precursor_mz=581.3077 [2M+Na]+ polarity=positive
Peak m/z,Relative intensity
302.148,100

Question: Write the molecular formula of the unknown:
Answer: C14H21N3O3
Question: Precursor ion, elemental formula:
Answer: C28H42N6NaO6+
Question: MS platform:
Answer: Bruker timsTOF Pro 2
Question: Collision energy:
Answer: 20 eV
Question: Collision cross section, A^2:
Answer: 243.4
